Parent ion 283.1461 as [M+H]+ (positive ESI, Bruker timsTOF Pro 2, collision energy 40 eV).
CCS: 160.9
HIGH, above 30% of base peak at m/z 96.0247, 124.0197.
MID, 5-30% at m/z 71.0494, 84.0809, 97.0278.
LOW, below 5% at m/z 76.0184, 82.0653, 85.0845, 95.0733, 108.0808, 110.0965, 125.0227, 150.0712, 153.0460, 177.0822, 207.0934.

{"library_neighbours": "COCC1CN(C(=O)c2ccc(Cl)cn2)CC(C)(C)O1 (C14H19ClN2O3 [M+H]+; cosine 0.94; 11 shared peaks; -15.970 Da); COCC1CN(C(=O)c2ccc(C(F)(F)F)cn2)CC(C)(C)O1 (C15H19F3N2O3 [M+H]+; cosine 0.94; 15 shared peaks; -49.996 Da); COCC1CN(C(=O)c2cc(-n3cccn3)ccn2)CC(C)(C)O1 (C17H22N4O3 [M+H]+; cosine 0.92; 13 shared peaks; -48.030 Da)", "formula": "C14H19FN2O3", "rdbe": "6", "smiles": "COCC1CN(C(=O)c2ccc(F)cn2)CC(C)(C)O1"}
